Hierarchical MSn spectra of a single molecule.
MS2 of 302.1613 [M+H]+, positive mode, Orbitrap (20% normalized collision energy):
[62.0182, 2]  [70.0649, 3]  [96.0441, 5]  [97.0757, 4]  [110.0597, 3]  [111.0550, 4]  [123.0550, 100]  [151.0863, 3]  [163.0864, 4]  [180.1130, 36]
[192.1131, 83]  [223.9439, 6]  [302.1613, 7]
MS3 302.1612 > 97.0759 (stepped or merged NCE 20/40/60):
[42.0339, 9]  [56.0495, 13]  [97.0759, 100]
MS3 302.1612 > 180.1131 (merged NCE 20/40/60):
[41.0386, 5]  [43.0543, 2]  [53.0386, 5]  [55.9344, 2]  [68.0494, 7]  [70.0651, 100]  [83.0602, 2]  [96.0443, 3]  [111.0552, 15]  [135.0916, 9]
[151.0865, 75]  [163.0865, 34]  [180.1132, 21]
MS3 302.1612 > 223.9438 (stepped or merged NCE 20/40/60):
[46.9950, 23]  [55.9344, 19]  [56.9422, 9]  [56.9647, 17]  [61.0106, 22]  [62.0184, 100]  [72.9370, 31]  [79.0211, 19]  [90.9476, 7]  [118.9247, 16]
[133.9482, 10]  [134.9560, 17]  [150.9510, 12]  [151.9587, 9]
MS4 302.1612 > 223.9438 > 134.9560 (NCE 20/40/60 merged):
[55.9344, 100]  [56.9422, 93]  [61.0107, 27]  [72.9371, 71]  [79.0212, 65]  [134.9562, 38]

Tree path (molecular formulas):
C15H20N5O2+ -(C10H11N3O2)-> C5H9N2+
C15H20N5O2+ -(C6H6N2O)-> C9H14N3O+
formula	C15H19N5O2
smiles	Cc1ccc(OC2CCN(C(=O)c3c(C)n[nH]c3C)C2)nn1
